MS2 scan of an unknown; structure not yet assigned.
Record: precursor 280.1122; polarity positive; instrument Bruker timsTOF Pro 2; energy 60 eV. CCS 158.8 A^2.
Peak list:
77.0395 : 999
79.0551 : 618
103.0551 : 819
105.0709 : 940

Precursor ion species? [M+H]+
From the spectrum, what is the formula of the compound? C13H17N3O2S
Functional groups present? alcohol, thioether, benzene ring
Structure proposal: O=c1[nH]nc(SCCCO)n1CCc1ccccc1
